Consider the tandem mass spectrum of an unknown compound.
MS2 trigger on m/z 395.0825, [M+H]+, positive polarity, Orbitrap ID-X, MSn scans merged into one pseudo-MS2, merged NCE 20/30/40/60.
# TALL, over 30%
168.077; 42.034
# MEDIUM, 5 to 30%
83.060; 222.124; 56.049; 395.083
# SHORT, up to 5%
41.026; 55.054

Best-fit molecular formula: C15H19BrN6O2. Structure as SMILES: c1(Br)cnc(NC2CCN(c3cn(C)c(=O)n(C)c3=O)CC2)nc1. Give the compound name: 5-{4-[(5-bromopyrimidin-2-yl)amino]piperidin-1-yl}-1,3-dimethyl-1,2,3,4-tetrahydropyrimidine-2,4-dione.
